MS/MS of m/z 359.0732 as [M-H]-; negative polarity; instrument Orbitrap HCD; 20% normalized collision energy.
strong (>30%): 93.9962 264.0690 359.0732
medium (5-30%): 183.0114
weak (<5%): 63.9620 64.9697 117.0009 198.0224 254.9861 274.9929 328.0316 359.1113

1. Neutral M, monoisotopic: 360.0814
2. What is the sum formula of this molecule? C14H20N2O5S2
3. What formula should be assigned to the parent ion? C14H19N2O5S2-
4. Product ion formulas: 264.0690 C13H14NO3S-, 183.0114 C8H7O3S-, 93.9962 CH4NO2S-, 64.9697 HO2S-
5. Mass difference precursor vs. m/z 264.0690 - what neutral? CH5NO2S
6. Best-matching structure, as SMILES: CNS(=O)(=O)C1CCN(S(=O)(=O)c2cccc3c2OCC3)CC1
